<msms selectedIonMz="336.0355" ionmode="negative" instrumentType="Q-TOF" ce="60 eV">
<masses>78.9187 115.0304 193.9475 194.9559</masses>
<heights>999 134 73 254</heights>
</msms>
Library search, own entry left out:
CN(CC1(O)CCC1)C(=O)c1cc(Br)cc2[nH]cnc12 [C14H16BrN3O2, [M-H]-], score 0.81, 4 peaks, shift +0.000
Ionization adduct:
[M-H]-
Assigned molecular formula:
C14H16BrN3O2
Diagnostic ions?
78.9187 = bromide
Double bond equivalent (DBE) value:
8
What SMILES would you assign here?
O=C(NCC1(CCO)CC1)c1cc(Br)cc2[nH]cnc12
Compound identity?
6-bromo-N-{[1-(2-hydroxyethyl)cyclopropyl]methyl}-1H-1,3-benzodiazole-4-carboxamide
